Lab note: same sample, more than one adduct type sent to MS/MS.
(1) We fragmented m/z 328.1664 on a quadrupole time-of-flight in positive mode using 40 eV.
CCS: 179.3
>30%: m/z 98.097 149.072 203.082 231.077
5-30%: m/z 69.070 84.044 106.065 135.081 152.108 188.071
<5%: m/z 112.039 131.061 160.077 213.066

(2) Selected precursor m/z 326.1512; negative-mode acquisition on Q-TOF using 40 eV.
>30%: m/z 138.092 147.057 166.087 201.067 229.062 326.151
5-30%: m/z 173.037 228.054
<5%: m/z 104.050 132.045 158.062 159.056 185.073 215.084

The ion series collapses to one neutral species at 327.1591 from 328.1664 as [M+H]+, 327.1585 from 326.1512 as [M-H]-.
formula: C18H21N3O3
fragments: from the [M+H]+ precursor, 231.077 C12H11N2O3+, 203.082 C11H11N2O2+, 149.072 C8H9N2O+, 106.065 C7H8N+, 98.097 C6H12N+
name: 1-cyclopentyl-5-oxo-N-(3-oxo-2,3-dihydro-1H-isoindol-5-yl)pyrrolidine-3-carboxamide
smiles: O=C1NCc2ccc(NC(=O)C3CC(=O)N(C4CCCC4)C3)cc21
